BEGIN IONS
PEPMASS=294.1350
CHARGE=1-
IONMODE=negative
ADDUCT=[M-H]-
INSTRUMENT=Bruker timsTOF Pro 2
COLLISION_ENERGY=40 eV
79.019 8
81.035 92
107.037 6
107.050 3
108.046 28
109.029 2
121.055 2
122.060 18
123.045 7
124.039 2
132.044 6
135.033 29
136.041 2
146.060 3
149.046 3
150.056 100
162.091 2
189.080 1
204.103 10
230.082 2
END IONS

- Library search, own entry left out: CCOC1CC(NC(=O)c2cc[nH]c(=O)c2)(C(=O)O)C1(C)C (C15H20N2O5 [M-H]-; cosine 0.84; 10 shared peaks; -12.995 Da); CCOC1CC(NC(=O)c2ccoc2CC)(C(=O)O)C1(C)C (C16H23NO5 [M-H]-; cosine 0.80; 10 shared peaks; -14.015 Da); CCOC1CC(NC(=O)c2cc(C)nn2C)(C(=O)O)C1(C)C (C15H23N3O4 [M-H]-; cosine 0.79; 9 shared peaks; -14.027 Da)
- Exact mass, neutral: 295.1420
- Formula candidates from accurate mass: C15H21NO5 (+1.0 ppm), C16H22FNOS (+5.6 ppm), C13H26FNOS2 (-5.8 ppm), C14H22N3O2P (-9.1 ppm), C15H22ClN3O (-9.7 ppm); 19 CHNOPSFCl formulas within 10 ppm
- Which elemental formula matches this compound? C15H21NO5
- Which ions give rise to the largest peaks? 150.056 C8H8NO2-, 135.033 C7H5NO2-, 81.035 C5H5O-
- In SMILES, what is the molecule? CCOC1CC(NC(=O)c2coc(C)c2)(C(=O)O)C1(C)C
- Which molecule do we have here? 3-ethoxy-2,2-dimethyl-1-(5-methylfuran-3-amido)cyclobutane-1-carboxylic acid
